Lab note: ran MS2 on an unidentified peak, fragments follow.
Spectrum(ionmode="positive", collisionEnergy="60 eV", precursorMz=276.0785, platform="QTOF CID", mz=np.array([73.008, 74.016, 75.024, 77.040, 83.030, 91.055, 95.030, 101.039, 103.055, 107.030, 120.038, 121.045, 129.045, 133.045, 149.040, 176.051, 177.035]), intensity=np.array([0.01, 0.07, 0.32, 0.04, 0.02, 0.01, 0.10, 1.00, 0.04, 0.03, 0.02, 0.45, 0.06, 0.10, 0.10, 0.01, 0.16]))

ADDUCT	[M+H]+
FORMULA	C13H10FN3O3
SMILES	Cc1nonc1NC(=O)c1oc2ccc(F)cc2c1C
NAME	5-fluoro-3-methyl-N-(4-methyl-1,2,5-oxadiazol-3-yl)-1-benzofuran-2-carboxamide
